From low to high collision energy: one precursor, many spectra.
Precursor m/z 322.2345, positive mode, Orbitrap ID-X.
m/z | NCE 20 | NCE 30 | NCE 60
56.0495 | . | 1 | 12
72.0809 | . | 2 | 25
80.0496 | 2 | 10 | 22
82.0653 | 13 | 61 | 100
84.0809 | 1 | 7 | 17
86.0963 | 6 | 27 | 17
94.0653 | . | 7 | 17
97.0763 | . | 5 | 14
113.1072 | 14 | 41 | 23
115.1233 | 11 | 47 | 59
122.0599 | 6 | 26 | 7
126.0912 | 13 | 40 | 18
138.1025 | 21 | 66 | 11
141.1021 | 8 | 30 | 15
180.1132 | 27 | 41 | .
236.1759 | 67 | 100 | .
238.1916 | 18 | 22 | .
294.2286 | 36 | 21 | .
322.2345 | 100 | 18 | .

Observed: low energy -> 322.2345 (C15H28N7O+) base peak; high energy -> 82.0653 (C5H8N+) base peak.
Which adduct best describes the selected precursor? [M+H]+
Note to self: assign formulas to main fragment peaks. 238.1916 C13H24N3O+, 236.1759 C13H22N3O+, 141.1021 C7H13N2O+, 126.0912 C7H12NO+, 122.0599 C7H8NO+, 115.1233 C6H15N2+, 113.1072 C6H13N2+, 97.0763 C5H9N2+
Predicted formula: C15H27N7O
Structure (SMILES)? CCN1CCN(C(=O)CC2CCN(c3nnnn3C)CC2)CC1
